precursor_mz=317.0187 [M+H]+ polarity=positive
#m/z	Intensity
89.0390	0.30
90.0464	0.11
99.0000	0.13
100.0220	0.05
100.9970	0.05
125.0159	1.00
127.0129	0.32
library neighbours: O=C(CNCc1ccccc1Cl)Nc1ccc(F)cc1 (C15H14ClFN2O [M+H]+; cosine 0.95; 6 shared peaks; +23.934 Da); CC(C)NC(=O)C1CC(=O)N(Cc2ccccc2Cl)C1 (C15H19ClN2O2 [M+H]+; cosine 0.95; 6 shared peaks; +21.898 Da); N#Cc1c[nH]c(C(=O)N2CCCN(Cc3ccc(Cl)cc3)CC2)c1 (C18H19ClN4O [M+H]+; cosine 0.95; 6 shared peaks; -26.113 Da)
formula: C12H13ClN2O2S2
groups: sulfonamide, benzene ring, thiazole, aryl chloride
smiles: O=S(=O)(Cc1ccccc1Cl)NCCc1nccs1
name: 1-(2-chlorophenyl)-N-[2-(1,3-thiazol-2-yl)ethyl]methanesulfonamide
instrument: Bruker timsTOF Pro 2
collision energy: 60 eV
ccs: 164.0
